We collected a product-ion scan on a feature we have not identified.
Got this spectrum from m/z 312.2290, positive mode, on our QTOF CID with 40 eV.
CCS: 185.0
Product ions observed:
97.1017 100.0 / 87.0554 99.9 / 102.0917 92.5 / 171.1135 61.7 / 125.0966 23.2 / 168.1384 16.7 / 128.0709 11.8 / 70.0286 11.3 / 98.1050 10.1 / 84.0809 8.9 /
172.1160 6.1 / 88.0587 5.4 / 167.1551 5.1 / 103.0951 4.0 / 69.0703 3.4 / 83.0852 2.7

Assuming [M+H]+, subtracting the adduct gives 312.2290 - 1.0073 = 311.2217 Da for the neutral.
Candidates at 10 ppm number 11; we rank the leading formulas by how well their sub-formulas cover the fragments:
C16H29N3O3 +2.7 ppm, 94%
C9H29N9OS +0.5 ppm, 81%
C9H26FN9O2 +7.6 ppm, 70%
C10H30N7O2P +6.0 ppm, 66%
C11H27F2N7O -9.0 ppm, 66%
Fragment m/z 167.1551 (C10H19N2+) is derivable from C16H29N3O3 only; C9H29N9OS lacks the atoms for it.
Fragment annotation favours C16H29N3O3, with a +2.7 ppm error and RDBE of 4.
Proposed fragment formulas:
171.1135 C8H15N2O2+, loss of C8H15NO
125.0966 C8H13O+, loss of C8H17N3O2
102.0917 C5H12NO+, loss of C11H18N2O2
97.1017 C7H13+, loss of C9H17N3O3
87.0554 C3H7N2O+, loss of C13H23NO2
We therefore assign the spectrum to CC1CN(C(=O)NCCNC(=O)CC2CCCCC2)CCO1, a compound of formula C16H29N3O3.
